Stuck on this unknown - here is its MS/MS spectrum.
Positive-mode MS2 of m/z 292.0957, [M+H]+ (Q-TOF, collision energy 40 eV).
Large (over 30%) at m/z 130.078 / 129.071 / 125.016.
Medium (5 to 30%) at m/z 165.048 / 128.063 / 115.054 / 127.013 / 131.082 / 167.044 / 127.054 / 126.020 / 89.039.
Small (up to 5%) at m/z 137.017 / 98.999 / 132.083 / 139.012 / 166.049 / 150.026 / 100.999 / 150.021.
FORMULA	C13H14ClN5O
NAME	N-[(4-chlorophenyl)(cyclopropyl)methyl]-2-(1H-1,2,3,4-tetrazol-1-yl)acetamide
SMILES	O=C(Cn1cnnn1)NC(c1ccc(Cl)cc1)C1CC1
